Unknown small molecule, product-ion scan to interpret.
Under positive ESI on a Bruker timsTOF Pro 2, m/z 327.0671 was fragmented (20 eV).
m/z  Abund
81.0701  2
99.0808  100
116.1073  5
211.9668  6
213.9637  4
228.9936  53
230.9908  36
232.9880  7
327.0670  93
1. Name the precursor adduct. [M+H]+
2. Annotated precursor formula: C15H17Cl2N2O2+
3. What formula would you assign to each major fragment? 228.9936 C9H7Cl2N2O+, 211.9668 C9H4Cl2NO+, 116.1073 C6H14NO+, 99.0808 C6H11O+
4. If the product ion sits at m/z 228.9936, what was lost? C6H10O
5. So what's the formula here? C15H16Cl2N2O2
6. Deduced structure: CC1(NC(=O)c2[nH]c3ccc(Cl)cc3c2Cl)CCCOC1
